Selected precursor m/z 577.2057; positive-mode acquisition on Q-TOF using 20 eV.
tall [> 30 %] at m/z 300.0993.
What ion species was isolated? [2M+Na]+. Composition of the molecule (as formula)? C10H19N3O4S.
